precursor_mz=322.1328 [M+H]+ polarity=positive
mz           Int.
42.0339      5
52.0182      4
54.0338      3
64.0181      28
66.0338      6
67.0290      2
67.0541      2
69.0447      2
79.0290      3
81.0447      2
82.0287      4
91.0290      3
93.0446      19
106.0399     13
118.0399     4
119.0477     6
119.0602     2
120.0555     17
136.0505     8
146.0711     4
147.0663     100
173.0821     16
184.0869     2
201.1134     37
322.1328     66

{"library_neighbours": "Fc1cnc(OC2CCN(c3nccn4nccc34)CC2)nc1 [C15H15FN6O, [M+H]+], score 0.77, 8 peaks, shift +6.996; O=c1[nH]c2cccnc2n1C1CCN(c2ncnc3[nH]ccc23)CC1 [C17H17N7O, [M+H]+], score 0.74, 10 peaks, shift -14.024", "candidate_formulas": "C14H19N5O2S (-1.3 ppm), C8H22Cl2FN7O (+2.6 ppm), C9H22F2N3O5P (-3.1 ppm); 22 CHNOPSFCl formulas within 5 ppm", "formula": "C14H19N5O2S", "smiles": "c1cnc(N2CCC(NS(=O)(=O)C3CC3)CC2)c2ccnn12", "instrument": "Orbitrap ID-X, MSn scans merged into one pseudo-MS2", "collision_energy": "stepped or merged NCE 20/40/45/60"}
